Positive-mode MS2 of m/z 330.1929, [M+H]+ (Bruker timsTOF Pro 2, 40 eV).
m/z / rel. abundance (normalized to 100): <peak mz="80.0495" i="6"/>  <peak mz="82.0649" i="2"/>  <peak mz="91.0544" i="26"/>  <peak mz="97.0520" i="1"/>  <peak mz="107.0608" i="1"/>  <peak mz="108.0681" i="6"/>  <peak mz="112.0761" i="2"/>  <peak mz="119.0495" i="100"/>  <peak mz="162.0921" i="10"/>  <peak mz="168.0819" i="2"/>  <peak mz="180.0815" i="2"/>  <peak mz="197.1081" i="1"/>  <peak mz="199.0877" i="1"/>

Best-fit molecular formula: C17H23N5O2
Putative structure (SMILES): COC1CN(Cc2cccc(C(=O)N(C)C)c2)CC1c1c[nH]nn1
What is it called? 3-{[(3S,4S)-3-methoxy-4-(1H-1,2,3-triazol-4-yl)pyrrolidin-1-yl]methyl}-N,N-dimethylbenzamide
